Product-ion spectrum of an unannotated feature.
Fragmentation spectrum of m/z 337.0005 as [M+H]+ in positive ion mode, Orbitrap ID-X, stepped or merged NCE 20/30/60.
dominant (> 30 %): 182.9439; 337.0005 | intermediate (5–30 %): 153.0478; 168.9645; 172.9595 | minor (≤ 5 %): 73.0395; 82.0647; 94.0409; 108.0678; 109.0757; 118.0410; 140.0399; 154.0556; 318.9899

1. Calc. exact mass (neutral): 335.9932
2. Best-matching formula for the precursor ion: C14H14BrN2OS+
3. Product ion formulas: 318.9899 C14H12BrN2S+; 182.9439 C7H4BrO+; 168.9645 C7H6Br+; 154.0556 C7H10N2S+; 153.0478 C7H9N2S+; 118.0410 C8H6O+; 108.0678 C6H8N2+
4. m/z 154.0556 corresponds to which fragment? C7H10N2S+
5. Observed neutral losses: H2O (water) to 318.9899
6. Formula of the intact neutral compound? C14H13BrN2OS
7. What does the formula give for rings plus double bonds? 9
8. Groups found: ketone, thioether, benzene ring, pyrimidine, aryl bromide
9. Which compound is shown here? 1-(4-Bromophenyl)-2-[(4,6-dimethylpyrimidin-2-yl)thio]ethanone
10. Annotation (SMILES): Brc1ccc(C(=O)CSc2nc(C)cc(C)n2)cc1
